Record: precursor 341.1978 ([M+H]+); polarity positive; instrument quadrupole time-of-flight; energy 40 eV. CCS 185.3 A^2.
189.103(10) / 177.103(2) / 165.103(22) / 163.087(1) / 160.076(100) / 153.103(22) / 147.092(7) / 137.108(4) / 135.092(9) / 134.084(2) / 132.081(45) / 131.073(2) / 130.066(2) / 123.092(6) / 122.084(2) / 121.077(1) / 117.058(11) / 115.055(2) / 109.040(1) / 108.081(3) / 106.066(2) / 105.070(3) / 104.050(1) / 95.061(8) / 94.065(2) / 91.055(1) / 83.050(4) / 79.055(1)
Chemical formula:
C19H24N4O2
Which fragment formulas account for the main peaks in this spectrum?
189.103 C11H13N2O+; 165.103 C9H13N2O+; 160.076 C10H10NO+; 153.103 C8H13N2O+; 135.092 C8H11N2+; 132.081 C9H10N+; 117.058 C8H7N+; 95.061 C5H7N2+
Can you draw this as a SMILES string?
Cc1nc(C2CC2)ccc1C(=O)NCC1CCOC1c1cnn(C)c1
